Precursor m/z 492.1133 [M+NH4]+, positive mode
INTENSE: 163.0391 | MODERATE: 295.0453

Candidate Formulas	C20H20F2O9S (-0.3 ppm), C16H19FN6O6S2 (+0.7 ppm), C22H18O12 (-0.7 ppm); 238 CHNOPSFCl formulas within 5 ppm
Formula	C22H18O12
Precursor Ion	C22H22NO12+
Fragments	295.0453 C13H11O8+, 163.0391 C9H7O3+
Class	Organic acids and derivatives > Carboxylic acids and derivatives > Tetracarboxylic acids and derivatives
Np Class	Shikimates and Phenylpropanoids > Phenylpropanoids (C6-C3)
Smiles	O=C(C=Cc1ccc(O)c(O)c1)OC(C(=O)O)C(OC(=O)C=Cc1ccc(O)c(O)c1)C(=O)O
Name	Chicoric acid
Instrument	Orbitrap ID-X
Collision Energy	NCE 20
